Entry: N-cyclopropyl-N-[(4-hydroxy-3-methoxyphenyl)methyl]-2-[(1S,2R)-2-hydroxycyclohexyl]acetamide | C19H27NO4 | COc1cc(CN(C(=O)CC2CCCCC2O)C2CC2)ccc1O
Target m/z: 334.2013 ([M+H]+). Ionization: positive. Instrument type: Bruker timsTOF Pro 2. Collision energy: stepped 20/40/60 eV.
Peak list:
81.071  2% [C6H9+]
94.042  12% [C6H6O+]
95.086  4% [C7H11+]
122.037  19% [C7H6O2+]
137.060  100% [C8H9O2+]
180.139  23% [C11H18NO+]
198.149  22% [C11H20NO2+]
316.192  3% [C19H26NO3+]
334.202  5% [C19H28NO4+]
CCS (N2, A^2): 184.1
